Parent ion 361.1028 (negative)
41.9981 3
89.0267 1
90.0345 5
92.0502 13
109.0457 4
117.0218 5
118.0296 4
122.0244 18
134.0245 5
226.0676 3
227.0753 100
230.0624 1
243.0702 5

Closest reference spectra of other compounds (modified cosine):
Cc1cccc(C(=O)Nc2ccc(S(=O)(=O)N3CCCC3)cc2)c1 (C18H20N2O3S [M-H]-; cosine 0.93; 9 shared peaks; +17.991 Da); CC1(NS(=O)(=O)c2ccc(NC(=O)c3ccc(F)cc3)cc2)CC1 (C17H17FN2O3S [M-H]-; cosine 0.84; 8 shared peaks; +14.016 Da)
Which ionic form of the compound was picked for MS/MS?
[M-H]-
Candidate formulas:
C18H19FN2O3S (+0.1 ppm), C10H23FN4O5S2 (+1.9 ppm), C16H24FO4PS (-4.5 ppm); 61 CHNOPSFCl formulas within 5 ppm
Anyone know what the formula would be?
C18H19FN2O3S
Elemental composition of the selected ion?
C18H18FN2O3S-
Fragment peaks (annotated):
117.0218 C7H3NO-; 92.0502 C6H6N-; 90.0345 C6H4N-
What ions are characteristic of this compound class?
41.9981 = cyanate
Identify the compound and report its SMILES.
Cc1cc(C(=O)Nc2ccc(S(=O)(=O)N3CCCC3)cc2)ccc1F
Chemical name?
4-fluoro-3-methyl-N-[4-(pyrrolidine-1-sulfonyl)phenyl]benzamide
Instrument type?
Orbitrap ID-X
Which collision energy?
NCE 60
